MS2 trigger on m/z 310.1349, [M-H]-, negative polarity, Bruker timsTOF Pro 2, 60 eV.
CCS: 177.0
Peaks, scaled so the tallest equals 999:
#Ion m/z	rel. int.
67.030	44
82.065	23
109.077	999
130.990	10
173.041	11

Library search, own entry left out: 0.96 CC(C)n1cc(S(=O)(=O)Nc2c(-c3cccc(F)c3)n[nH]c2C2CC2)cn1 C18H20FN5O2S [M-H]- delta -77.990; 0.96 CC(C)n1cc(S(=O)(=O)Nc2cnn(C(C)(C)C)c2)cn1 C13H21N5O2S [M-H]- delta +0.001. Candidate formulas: C13H21N5O2S (+1.9 ppm), C10H20ClF2N7 (-4.8 ppm), C8H19F2N9S (-9.8 ppm); 30 CHNOPSFCl formulas within 10 ppm. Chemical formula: C13H21N5O2S. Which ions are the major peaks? 109.077 C6H9N2-; 67.030 C3H3N2-. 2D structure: CC(C)n1cc(S(=O)(=O)Nc2cc(C(C)(C)C)n[nH]2)cn1.
